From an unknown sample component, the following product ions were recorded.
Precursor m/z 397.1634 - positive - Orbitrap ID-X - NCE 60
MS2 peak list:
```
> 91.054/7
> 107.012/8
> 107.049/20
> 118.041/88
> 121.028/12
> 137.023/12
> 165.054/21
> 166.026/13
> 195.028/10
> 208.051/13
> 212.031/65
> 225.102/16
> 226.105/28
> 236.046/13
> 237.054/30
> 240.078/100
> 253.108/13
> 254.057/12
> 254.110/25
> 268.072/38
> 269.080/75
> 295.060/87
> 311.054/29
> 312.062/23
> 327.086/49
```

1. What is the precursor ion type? [M+H]+
2. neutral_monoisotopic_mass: 396.1573
3. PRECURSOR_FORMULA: C23H25O6+
4. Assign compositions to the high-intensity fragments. 327.086 C18H15O6+, 295.060 C17H11O5+, 269.080 C16H13O4+, 240.078 C15H12O3+, 118.041 C8H6O+
5. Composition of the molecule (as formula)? C23H24O6
6. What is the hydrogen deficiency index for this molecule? 12
7. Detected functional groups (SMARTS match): ester; methoxy; benzene ring
8. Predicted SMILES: CCCCCOC(=O)COc1ccc2c(=O)c(-c3ccccc3OC)coc2c1
9. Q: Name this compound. pentyl {[3-(2-methoxyphenyl)-4-oxo-4H-chromen-7-yl]oxy}acetate
